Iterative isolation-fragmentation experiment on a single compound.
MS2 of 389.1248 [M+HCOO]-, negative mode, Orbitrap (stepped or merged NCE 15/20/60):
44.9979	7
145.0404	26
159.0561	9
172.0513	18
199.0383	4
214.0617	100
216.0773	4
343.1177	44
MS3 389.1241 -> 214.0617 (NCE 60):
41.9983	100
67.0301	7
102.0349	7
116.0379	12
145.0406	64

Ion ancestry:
C21H17N4O4- -(C10H9NO2)-> C11H8N3O2-
Best-fit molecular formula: C20H16N4O2
What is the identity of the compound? Glyantrypine
Annotation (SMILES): C(c1c[nH]c2ccccc12)C1C(=O)NCc2nc3ccccc3c(=O)n21
